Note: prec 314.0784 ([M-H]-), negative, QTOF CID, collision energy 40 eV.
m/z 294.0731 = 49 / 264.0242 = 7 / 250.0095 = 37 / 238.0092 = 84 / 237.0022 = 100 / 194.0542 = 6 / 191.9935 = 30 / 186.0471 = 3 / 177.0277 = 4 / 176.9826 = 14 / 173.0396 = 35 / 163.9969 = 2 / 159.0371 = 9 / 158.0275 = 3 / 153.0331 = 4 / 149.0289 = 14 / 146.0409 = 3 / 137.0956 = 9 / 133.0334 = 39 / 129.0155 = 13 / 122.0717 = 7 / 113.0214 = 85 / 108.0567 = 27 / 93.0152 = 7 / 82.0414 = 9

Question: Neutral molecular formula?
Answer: C13H15F2N3O2S
Question: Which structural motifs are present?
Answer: sulfonamide, benzene ring, pyrazole, aryl fluoride
Question: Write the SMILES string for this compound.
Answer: CCC(C)n1nccc1NS(=O)(=O)c1cccc(F)c1F
